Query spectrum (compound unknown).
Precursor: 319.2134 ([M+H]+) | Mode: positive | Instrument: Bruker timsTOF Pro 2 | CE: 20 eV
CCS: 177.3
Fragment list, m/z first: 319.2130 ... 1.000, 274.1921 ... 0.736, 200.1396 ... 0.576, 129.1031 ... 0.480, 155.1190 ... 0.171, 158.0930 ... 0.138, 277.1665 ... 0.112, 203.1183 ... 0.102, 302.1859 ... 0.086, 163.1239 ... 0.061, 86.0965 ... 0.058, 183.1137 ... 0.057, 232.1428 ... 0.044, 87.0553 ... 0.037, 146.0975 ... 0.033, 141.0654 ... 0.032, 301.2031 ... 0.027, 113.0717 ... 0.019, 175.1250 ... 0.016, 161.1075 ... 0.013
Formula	C17H26N4O2
Groups	amide; tertiary amine; aniline nitrogen; benzene ring
Smiles	CC(C)N(CC(N)=O)CC(=O)NCCN1CCc2ccccc21
